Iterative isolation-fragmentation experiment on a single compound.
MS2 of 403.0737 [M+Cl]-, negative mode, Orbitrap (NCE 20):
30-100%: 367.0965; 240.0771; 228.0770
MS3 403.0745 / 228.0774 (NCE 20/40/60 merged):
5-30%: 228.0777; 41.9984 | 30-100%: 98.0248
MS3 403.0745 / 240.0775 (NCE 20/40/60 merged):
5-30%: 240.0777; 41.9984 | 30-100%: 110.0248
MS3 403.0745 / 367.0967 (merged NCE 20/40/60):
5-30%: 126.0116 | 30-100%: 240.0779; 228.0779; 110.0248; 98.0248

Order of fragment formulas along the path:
C19H17Cl2N4O2-, minus C7H7Cl2N gives C12H10N3O2-
C19H17Cl2N4O2-, minus C6H7Cl2N gives C13H10N3O2-
C19H17Cl2N4O2-, minus ClH gives C19H16ClN4O2-
Predicted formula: C19H17ClN4O2
What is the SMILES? O=C(NCc1nc2ccccc2[nH]1)C1CC(=O)N(c2ccc(Cl)cc2)C1
